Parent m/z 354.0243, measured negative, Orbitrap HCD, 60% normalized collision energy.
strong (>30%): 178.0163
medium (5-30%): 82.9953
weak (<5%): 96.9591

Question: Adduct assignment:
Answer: [M+Cl]-
Question: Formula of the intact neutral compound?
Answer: C15H14ClN3OS
Question: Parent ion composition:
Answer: C15H14Cl2N3OS-
Question: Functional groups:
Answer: alcohol; benzene ring; thiophene; pyrimidine; aryl chloride
Question: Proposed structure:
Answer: OC(CCNc1ncnc2ccc(Cl)cc12)c1ccsc1
